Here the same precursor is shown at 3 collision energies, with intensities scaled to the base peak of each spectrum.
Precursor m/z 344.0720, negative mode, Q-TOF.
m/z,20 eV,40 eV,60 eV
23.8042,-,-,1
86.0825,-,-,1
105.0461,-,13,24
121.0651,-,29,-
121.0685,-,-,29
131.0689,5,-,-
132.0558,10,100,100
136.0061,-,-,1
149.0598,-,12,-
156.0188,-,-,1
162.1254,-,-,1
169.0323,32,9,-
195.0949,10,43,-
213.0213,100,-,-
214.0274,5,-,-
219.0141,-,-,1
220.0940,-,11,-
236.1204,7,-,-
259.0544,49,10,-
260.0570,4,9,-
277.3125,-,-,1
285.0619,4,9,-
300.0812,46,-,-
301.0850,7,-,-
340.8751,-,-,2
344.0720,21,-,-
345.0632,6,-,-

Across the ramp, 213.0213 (C9H9O4S-) is the base peak at the low end and 132.0558 (C7H6N3-) at the high end.
ADDUCT	[M-H]-
FRAGMENTS	300.0812 C15H14N3O2S-, 259.0544 C13H11N2O2S-, 213.0213 C9H9O4S-, 169.0323 C8H9O2S-, 149.0598 C9H9O2-, 132.0558 C7H6N3-, 121.0651 C8H9O-, 105.0461 C6H5N2-
FORMULA	C16H15N3O4S
SMILES	Cc1cc(S(=O)(=O)NCc2ccc(C#N)cn2)cc(C(=O)O)c1C
